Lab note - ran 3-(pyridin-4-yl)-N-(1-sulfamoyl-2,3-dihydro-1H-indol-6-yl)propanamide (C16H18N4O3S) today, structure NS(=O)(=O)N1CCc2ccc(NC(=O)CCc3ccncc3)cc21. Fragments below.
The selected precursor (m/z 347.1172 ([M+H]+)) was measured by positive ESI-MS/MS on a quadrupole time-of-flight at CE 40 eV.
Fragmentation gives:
106.0656 = 1000, 266.1289 = 705, 268.1444 = 543, 134.0840 = 266, 135.0912 = 157, 133.0763 = 127, 240.1253 = 59
CCS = 169.3
